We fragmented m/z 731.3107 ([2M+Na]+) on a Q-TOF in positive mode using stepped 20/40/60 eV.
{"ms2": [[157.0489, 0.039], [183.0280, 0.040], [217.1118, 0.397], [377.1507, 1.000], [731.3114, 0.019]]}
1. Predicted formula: C18H19FN6O
2. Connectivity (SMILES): c12ccccn1nc(NC(=O)NC1CCCN(c3ccccc3F)C1)n2
